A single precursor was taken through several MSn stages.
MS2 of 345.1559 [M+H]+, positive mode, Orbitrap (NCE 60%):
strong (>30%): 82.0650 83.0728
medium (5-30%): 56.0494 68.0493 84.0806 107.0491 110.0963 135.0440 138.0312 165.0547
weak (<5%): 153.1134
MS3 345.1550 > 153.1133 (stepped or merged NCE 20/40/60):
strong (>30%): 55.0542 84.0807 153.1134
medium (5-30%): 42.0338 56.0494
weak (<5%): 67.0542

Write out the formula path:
C17H21N4O4+ -(C10H8O4)-> C7H13N4+
Write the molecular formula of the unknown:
C17H20N4O4
Report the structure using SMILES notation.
CC(Oc1ccc2c(c1)OCO2)C(=O)N1CCC(n2nccn2)CC1
